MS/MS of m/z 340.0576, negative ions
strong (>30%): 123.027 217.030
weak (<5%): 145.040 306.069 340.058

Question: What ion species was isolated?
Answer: [M-H]-
Question: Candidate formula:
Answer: C17H15N3OS2
Question: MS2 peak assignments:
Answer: 217.030 C10H7N3OS-; 123.027 C7H7S-
Question: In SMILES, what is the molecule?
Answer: Cc1ccc(SCc2nnc(NC(=O)c3ccccc3)s2)cc1
Question: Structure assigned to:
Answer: N-(5-{[(4-methylphenyl)sulfanyl]methyl}-1,3,4-thiadiazol-2-yl)benzamide
Question: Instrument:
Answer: Orbitrap ID-X
Question: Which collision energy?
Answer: 30% (normalized)
